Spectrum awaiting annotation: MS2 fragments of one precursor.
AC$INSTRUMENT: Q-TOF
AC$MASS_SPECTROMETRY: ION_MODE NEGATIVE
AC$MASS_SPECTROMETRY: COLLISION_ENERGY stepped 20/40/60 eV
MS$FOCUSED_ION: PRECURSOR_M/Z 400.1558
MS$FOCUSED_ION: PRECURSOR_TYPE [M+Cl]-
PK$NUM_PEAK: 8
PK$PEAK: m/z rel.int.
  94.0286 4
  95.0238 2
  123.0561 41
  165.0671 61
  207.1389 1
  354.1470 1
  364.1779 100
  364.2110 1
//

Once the [M+Cl]- adduct is accounted for, M = 400.1558 - 34.9694 = 365.1864 Da.
39 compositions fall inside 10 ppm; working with C20H23N5O2 (+3.4 ppm; RDBE 12).
Formulas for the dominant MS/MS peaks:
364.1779 C20H22N5O2-, loss of hydrogen chloride (ClH)
165.0671 C8H9N2O2-, loss of C12H14ClN3
123.0561 C6H7N2O-, loss of C14H16ClN3O
94.0286 C5H4NO-, loss of C15H19ClN4O
Assign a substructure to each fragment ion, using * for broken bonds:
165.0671 *Oc1ccnc(CNC(C)=O)c1
123.0561 *NCc1cc(O*)ccn1
94.0286 *Oc1ccnc(*)c1
The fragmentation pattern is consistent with CC(=O)NCc1cc(OC2CCN(Cc3cccc4cn[nH]c34)C2)ccn1, formula C20H23N5O2.
Note: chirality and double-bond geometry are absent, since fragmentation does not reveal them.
